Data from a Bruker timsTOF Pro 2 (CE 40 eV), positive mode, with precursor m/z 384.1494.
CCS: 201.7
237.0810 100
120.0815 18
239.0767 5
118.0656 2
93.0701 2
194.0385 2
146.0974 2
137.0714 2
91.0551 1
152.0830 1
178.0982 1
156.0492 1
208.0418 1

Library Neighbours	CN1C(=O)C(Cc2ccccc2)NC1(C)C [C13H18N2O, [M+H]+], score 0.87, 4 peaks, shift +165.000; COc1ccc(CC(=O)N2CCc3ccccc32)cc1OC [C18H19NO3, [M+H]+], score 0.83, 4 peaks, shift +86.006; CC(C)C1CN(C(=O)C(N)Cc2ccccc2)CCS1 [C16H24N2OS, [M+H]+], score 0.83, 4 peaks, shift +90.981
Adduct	[M+H]+
Formula	C19H21N5O2S
Rdbe	12
Smiles	CCCc1cc(=O)n2nc(NC(C)C(=O)N3Cc4ccccc4C3)sc2n1
